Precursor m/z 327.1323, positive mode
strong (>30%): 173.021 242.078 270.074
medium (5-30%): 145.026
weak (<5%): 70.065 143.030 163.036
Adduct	[M+H]+
Candidate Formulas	C11H15FN8O3 (-0.3 ppm), C12H23ClN2O6 (+1.7 ppm), C16H17F3N2O2 (+2.5 ppm), C21H20ClF (+3.9 ppm), C10H19F5N2O4 (-4.5 ppm); 30 CHNOPSFCl formulas within 5 ppm
Formula	C16H17F3N2O2
Fragments	270.074 C13H11F3NO2+; 242.078 C12H11F3NO+; 173.021 C8H4F3O+
Rdbe	8
Smiles	O=C(NC1CC1)C1CCCN1C(=O)c1cccc(C(F)(F)F)c1
Instrument	Orbitrap ID-X
Collision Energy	NCE 15/20/60 merged
